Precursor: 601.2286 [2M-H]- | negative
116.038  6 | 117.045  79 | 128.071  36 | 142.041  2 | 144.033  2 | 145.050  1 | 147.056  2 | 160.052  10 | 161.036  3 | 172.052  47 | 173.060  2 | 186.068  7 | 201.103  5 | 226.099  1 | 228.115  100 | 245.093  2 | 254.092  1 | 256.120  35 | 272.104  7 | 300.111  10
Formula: C14H15N5O3
Fragments: 300.111 C14H14N5O3-, 256.120 C13H14N5O-, 128.071 C6H10NO2-
Smiles: O=C(O)C1CCCN(C(=O)c2ccc(-n3cnnn3)cc2)C1
Instrument: Bruker timsTOF Pro 2
Collision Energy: 60 eV
Ccs: 230.0
